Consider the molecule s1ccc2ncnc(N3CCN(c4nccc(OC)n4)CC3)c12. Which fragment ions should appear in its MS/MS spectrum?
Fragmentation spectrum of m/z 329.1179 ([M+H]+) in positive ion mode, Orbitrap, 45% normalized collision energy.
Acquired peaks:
mz,intensity,formula
178.098,100,C9H12N3O+
178.043,52,C8H8N3S+
152.082,22,C7H10N3O+
204.059,6,C10H10N3S+
179.093,5,C8H11N4O+
329.117,5,C15H17N6OS+
116.049,4,
151.032,4,
